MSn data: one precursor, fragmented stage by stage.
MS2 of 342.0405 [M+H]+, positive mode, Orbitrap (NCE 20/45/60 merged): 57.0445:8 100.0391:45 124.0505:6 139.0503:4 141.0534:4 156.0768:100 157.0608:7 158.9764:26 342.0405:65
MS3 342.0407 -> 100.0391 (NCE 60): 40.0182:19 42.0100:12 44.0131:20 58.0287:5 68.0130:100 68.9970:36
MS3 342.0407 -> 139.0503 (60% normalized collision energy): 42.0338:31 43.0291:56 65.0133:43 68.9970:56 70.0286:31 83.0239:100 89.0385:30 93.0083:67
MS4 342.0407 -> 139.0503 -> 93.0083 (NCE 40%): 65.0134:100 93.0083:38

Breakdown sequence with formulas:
C14H14Cl2N3O3+ -(C8H7Cl2NO)-> C6H7N2O2+ -(C2H6O)-> C4HN2O+
Suggest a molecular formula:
C14H13Cl2N3O3
Structure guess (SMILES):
COc1cc(OC)nc(NC(=O)Cc2c(Cl)cccc2Cl)n1
